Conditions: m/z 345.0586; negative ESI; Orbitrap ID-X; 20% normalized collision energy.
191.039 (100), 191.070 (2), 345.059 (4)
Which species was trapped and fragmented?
[M-H]-
Assigned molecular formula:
C14H14N6OS2
Structure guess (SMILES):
n1nc(-c2ccncc2)n(C)c1SCc1csc(NC(C)=O)n1
